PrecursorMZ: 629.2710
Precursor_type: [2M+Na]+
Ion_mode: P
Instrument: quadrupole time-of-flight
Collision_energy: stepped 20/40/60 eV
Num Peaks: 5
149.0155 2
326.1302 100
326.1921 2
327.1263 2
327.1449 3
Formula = C16H21N3OS
Precursor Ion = C32H42N6NaO2S2+
Smiles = CCN(C)C(C(=O)NCc1csc(C)n1)c1ccccc1
